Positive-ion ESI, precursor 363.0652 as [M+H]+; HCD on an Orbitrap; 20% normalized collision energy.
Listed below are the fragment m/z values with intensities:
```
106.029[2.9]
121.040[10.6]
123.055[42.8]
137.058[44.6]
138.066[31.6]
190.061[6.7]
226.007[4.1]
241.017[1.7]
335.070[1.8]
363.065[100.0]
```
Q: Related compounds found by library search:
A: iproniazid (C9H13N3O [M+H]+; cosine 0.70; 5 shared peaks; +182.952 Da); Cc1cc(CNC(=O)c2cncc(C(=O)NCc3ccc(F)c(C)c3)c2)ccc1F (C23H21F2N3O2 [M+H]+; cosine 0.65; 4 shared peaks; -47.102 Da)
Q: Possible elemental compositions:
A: C16H12ClFN4O3 (-0.8 ppm), C10H13ClFN8O2P (+2.1 ppm), C15H9F3N6S (+4.9 ppm); 76 CHNOPSFCl formulas within 5 ppm
Q: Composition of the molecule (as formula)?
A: C16H12ClFN4O3
Q: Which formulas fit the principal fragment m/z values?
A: 226.007 C10H6ClFNO2+, 190.061 C9H8N3O2+, 138.066 C6H8N3O+, 123.055 C6H7N2O+, 121.040 C6H5N2O+
Q: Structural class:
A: Organoheterocyclic compounds > Pyrrolidines > Phenylpyrrolidines
Q: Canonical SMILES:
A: O=C(NNC1CC(=O)N(c2ccc(F)c(Cl)c2)C1=O)c1ccncc1
Q: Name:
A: N'-[1-(3-chloro-4-fluorophenyl)-2,5-dioxopyrrolidin-3-yl]pyridine-4-carbohydrazide
